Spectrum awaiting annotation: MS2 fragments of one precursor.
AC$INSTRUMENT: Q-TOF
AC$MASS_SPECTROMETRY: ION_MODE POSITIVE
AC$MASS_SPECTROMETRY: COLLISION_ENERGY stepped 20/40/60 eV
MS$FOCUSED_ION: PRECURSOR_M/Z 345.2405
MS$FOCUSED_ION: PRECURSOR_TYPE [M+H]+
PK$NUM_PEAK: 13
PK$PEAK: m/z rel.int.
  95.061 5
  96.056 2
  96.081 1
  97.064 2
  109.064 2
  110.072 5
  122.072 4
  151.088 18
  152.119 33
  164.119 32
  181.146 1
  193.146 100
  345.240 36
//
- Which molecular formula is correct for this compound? C18H28N6O
- Inferred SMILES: Cn1nccc1C1OCCC1CNCCc1nnc2n1CCCCC2
